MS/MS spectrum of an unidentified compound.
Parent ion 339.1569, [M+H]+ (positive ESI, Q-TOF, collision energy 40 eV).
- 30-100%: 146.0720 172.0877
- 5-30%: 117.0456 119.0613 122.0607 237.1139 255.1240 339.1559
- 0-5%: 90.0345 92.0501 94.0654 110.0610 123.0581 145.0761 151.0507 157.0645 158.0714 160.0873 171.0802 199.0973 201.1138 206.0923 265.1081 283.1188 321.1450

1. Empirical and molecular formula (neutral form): C17H18N6O2
2. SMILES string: Cc1ccc(C#N)c(N2CC(N3CC(c4nc(C)no4)CC3=O)C2)n1
